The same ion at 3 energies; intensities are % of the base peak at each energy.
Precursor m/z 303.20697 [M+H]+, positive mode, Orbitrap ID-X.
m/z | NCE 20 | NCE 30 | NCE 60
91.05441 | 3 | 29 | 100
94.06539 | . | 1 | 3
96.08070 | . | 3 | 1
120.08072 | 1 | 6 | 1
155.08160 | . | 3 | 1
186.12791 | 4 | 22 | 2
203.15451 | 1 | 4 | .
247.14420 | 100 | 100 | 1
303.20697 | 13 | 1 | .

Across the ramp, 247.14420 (C14H19N2O2+) is the base peak at the low end and 91.05441 (C7H7+) at the high end.
{"formula": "C18H26N2O2", "smiles": "CC(C)(C)OC(=O)NC1CN(Cc2ccccc2)CC12CC2"}
